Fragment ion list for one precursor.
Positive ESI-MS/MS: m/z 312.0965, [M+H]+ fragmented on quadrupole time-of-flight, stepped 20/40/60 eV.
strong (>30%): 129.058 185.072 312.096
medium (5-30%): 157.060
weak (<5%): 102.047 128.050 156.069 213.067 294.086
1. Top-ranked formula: C14H12F3N3O2
2. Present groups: amide, benzene ring, pyridine, trifluoromethyl
3. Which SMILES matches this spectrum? O=C(CNC(=O)c1ccnc2ccccc12)NCC(F)(F)F
